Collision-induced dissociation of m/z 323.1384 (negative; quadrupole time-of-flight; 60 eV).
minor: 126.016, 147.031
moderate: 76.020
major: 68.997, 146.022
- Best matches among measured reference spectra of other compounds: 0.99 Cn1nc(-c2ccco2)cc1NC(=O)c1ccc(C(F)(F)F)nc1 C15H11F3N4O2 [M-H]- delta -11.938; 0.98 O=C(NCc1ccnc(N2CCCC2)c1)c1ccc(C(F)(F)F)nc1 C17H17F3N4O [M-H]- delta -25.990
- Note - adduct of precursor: [M-H]-
- Theoretical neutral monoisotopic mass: 324.1449
- State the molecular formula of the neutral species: C17H19F3N2O
- What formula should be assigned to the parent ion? C17H18F3N2O-
- Main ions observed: 146.022 C6H3F3N-; 68.997 CF3-
- For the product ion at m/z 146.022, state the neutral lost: C11H15NO
- Rings/DBs: 8
- Annotated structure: O=C(NC1CC2CC1C1CCCC21)c1ccc(C(F)(F)F)nc1
